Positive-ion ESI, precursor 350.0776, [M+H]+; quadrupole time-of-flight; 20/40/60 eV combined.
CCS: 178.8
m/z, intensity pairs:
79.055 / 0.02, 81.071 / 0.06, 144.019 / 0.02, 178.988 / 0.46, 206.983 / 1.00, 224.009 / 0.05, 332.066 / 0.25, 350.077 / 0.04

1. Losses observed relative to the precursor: H2O (water) to 332.066
2. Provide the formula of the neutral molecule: C15H15ClF3NO3
3. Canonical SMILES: O=C(NC1CCC(C(=O)O)CC1)c1cc(Cl)cc(C(F)(F)F)c1
